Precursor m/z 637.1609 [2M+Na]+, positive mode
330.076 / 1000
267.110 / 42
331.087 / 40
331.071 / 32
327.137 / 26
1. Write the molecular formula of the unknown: C15H14FNO5
2. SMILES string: O=C(O)CCNC(=O)c1ccc(COc2ccc(F)cc2)o1
3. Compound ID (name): 3-({5-[(4-fluorophenoxy)methyl]furan-2-yl}formamido)propanoic acid
4. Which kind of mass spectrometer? Bruker timsTOF Pro 2
5. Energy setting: 40 eV
6. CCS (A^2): 235.3
